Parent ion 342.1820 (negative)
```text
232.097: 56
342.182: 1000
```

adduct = [M-H]-
formula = C19H25N3O3
precursor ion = C19H24N3O3-
fragments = 232.097 C13H14NO3-
groups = ester; ketone; pyrazole
smiles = CCOC(=O)C1=C(C)NC2=C(C(=O)CCC2)C1c1cnn(CC)c1C
name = ethyl 4-(1-ethyl-5-methyl-1H-pyrazol-4-yl)-2-methyl-5-oxo-1,4,5,6,7,8-hexahydro-3-quinolinecarboxylate
instrument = Orbitrap ID-X
collision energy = NCE 20
